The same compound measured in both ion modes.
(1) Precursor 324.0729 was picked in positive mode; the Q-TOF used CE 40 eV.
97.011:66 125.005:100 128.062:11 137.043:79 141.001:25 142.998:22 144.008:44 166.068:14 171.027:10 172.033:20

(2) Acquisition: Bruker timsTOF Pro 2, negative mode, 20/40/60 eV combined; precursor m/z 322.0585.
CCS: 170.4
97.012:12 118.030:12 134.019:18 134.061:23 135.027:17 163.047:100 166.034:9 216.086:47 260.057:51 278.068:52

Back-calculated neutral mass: 323.0656 from 324.0729 as [M+H]+, 323.0658 from 322.0585 as [M-H]-.
What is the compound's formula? C15H17NO3S2. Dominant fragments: from the [M-H]- precursor, 278.068 C14H16NOS2-, 260.057 C14H14NS2-, 216.086 C13H14NS-, 163.047 C9H9NS-, 134.019 C8H6S-. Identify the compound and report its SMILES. CN(Cc1ccc(S(C)=O)cc1)Cc1csc(C(=O)O)c1.
